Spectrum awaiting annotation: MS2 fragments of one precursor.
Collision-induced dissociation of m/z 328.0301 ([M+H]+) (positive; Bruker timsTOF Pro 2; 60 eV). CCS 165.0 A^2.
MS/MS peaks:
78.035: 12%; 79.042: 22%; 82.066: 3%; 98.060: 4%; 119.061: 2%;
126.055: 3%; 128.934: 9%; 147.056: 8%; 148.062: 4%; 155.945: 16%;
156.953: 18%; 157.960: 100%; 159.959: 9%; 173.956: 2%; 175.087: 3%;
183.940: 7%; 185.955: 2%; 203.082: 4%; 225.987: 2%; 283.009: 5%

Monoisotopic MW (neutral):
327.0219
Candidate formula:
C12H14BrN3O3
SMILES:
NC(=O)C1(O)CCCN(C(=O)c2ccncc2Br)C1
